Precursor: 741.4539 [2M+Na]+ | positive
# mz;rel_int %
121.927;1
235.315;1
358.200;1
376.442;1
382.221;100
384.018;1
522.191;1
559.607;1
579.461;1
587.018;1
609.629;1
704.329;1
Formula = C19H29N5O2
Fragments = 382.221 C19H29N5NaO2+
Instrument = Bruker timsTOF Pro 2
Collision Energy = 20/40/60 eV combined
Ccs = 265.8
